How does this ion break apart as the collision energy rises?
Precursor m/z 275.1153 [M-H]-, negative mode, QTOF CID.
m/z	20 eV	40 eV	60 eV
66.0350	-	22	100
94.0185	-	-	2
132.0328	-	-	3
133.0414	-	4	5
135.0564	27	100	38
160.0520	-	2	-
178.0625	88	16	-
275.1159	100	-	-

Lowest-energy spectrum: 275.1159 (C13H15N4O3-) on top. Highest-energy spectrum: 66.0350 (C4H4N-) on top.
FORMULA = C13H16N4O3
SMILES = CN1CC(NC(=O)c2cc(=O)[nH]c(C3CC3)n2)CC1=O
